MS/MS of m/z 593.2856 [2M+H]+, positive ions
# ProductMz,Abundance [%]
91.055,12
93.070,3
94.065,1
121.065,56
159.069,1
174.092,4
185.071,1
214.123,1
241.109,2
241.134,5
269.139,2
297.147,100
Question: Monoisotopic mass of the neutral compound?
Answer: 296.1386
Question: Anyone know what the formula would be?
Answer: C15H16N6O
Question: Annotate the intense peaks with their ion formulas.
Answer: 297.147 C15H17N6O+, 121.065 C8H9O+, 91.055 C7H7+
Question: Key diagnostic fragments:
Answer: 91.055 = benzyl/tropylium
Question: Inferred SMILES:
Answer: COc1ccccc1CN(c1ccc2nnnn2n1)C1CC1
Question: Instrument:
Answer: Bruker timsTOF Pro 2
Question: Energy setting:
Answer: stepped 20/40/60 eV
Question: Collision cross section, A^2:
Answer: 261.0
